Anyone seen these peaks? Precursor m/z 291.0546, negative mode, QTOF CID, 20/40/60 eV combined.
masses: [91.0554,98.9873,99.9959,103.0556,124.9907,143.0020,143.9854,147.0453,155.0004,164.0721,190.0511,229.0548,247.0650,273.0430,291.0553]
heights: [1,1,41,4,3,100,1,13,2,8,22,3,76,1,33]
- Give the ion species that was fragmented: [M-H]-
- Exact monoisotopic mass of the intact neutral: 292.0615
- Deduce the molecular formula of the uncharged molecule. C14H13ClN2O3
- Exercise: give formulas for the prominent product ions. 247.0650 C13H12ClN2O-; 190.0511 C10H8NO3-; 147.0453 C9H7O2-; 143.0020 C5H4ClN2O-; 99.9959 C4H3ClN-
- Which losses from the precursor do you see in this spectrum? CO2 (carbon dioxide) to 247.0650
- Count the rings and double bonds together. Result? 9
- Annotated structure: O=C(NC(Cc1ccccc1)C(=O)O)c1cc(Cl)c[nH]1
